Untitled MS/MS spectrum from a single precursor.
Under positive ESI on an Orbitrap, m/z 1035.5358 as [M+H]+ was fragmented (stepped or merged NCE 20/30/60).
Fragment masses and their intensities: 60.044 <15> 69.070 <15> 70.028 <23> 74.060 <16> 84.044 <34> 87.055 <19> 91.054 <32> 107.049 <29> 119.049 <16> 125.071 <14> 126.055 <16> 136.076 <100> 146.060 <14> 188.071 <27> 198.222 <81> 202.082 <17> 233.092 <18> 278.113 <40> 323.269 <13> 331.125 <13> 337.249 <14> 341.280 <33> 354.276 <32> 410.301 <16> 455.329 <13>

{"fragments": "136.076 C8H10NO+, 107.049 C7H7O+, 91.054 C7H7+, 69.070 C5H9+, 60.044 C2H6NO+", "diagnostic_ions": "136.076 = tyrosine immonium; 107.049 = hydroxybenzyl; 91.054 = benzyl/tropylium", "formula": "C47H74N10O16", "rdbe": "16", "class": "Organic acids and derivatives > Peptidomimetics > Hybrid peptides", "name": "Bacillomycin Lc 2", "smiles": "CC(C)CCCCCCCCCC1CC(=O)NC(CC(N)=O)C(=O)NC(Cc2ccc(O)cc2)C(=O)NC(CC(N)=O)C(=O)NC(CO)C(=O)NC(CCC(=O)O)C(=O)NC(CO)C(=O)NC(C(C)O)C(=O)N1"}
